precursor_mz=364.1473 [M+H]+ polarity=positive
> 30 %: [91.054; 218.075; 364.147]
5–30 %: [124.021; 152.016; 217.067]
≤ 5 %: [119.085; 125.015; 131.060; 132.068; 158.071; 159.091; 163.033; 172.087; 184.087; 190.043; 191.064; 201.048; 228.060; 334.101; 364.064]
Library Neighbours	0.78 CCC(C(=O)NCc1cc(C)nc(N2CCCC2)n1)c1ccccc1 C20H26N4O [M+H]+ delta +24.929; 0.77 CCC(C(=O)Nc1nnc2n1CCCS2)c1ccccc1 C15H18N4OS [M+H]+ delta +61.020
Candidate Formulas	C21H21N3OS (-1.4 ppm), C10H23F2N5O5S (+3.4 ppm), C12H21F4N3O5 (-4.7 ppm); 39 CHNOPSFCl formulas within 5 ppm
Formula	C21H21N3OS
Smiles	CCC(C(=O)Nc1cccc(-c2cn3c(n2)SCC3)c1)c1ccccc1
Instrument	Orbitrap ID-X
Collision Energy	NCE 20/60 merged
